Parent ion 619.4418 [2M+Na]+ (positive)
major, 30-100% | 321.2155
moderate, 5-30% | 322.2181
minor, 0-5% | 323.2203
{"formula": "C16H30N2O3", "precursor_ion": "C32H60N4NaO6+", "rdbe": "3", "instrument": "Bruker timsTOF Pro 2", "collision_energy": "40 eV", "ccs": "249.8"}
